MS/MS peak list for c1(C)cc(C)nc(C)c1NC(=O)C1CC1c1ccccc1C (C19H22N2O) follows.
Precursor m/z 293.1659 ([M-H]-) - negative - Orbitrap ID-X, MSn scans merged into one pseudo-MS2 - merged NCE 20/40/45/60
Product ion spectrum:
115.0553 6 C9H7-
131.0863 6 C10H11-
135.0927 99 C8H11N2-
145.0771 3 C9H9N2-
146.0487 3 C8H6N2O-
157.0657 15 C11H9O-
161.0719 16 C9H9N2O-
275.1552 9 C19H19N2-
293.1660 100 C19H21N2O-
